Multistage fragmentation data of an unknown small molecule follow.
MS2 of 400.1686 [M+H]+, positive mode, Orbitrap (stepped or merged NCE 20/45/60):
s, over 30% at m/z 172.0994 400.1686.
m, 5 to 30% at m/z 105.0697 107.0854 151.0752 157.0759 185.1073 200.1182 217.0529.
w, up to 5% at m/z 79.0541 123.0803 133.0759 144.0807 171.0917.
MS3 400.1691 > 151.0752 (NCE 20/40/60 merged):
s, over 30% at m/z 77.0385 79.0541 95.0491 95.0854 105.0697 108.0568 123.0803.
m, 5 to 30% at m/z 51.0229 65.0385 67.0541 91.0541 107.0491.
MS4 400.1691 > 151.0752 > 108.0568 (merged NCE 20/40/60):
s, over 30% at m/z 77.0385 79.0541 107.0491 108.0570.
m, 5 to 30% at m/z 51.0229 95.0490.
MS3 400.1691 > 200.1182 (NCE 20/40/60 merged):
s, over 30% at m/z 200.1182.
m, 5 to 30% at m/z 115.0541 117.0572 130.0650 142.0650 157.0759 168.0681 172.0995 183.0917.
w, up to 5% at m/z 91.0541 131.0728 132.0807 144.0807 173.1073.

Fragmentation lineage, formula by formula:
C21H26N3O3S+ -(C9H12O3S)-> C12H14N3+
Q: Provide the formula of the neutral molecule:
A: C21H25N3O3S
Q: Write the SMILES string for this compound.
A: COc1cc(C)c(C)cc1S(=O)(=O)NCCc1ccc(-c2ccnn2C)cc1
